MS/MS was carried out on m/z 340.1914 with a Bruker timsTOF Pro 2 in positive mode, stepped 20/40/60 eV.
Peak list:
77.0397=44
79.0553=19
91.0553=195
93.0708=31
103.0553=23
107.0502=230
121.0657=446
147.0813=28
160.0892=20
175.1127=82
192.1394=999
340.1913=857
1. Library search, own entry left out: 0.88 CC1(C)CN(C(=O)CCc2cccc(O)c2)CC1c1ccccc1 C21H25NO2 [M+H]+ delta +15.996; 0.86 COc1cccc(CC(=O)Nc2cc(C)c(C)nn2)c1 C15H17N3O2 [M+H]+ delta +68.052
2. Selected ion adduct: [M+H]+
3. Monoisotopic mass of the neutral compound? 339.1834
4. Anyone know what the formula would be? C21H25NO3
5. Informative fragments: 91.0553 = benzyl/tropylium, 77.0397 = phenyl
6. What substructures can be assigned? amide, phenol, methoxy, benzene ring, pyrrolidine
7. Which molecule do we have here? 3-(2-hydroxyphenyl)-1-{2-[(2-methoxyphenyl)methyl]pyrrolidin-1-yl}propan-1-one
8. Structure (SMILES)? COc1ccccc1CC1CCCN1C(=O)CCc1ccccc1O
